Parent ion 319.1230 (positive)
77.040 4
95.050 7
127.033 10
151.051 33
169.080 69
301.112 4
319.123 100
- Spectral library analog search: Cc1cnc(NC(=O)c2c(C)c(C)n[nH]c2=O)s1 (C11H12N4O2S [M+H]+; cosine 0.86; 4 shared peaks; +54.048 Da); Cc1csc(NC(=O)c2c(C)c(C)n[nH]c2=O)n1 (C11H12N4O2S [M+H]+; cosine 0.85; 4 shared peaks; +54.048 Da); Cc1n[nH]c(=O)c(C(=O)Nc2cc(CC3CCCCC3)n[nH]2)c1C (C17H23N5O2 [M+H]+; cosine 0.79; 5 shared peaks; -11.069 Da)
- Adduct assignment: [M+H]+
- Which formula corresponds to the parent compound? C15H18N4O2S
- Deduce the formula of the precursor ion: C15H19N4O2S+
- Sum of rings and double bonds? 9
- Predicted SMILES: Cc1n[nH]c(=O)c(C(=O)Nc2nc3c(s2)CC(C)CC3)c1C
- MS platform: Bruker timsTOF Pro 2
- CE: 20/40/60 eV combined
- Collision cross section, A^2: 174.4
